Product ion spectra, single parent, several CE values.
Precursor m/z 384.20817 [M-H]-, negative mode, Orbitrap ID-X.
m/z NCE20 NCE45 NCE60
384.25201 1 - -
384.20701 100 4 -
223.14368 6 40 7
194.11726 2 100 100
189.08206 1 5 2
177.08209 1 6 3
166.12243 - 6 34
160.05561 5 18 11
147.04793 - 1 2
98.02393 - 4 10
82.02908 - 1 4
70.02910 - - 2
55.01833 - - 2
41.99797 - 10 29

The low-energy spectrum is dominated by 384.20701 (C22H27FN3O2-), the high-energy spectrum by 194.11726 (C11H16NO2-).
FRAGMENTS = 223.14368 C12H19N2O2-, 194.11726 C11H16NO2-, 166.12243 C10H16NO-, 160.05561 C10H7FN-, 98.02393 C4H4NO2-, 41.99797 CNO-
FORMULA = C22H28FN3O2
SMILES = O=C1CC(C(=O)NC2CCCCCC2)CN1CCc1c[nH]c2ccc(F)cc12
